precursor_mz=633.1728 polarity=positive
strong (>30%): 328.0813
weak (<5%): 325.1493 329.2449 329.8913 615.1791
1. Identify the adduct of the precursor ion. [2M+Na]+
2. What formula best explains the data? C16H11N5O2
3. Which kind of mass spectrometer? Bruker timsTOF Pro 2
4. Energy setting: 20/40/60 eV combined
5. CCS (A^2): 252.1
